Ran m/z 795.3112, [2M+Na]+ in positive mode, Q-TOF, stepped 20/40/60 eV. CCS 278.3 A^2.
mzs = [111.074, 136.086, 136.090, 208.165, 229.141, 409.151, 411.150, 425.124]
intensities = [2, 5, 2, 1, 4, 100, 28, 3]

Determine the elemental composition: C19H23ClN6O
Substructures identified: tertiary amine; benzene ring; aryl chloride
Putative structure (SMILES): CCCN(Cc1nnc(-c2ccccc2Cl)o1)Cc1nnc(C2CC2)n1C
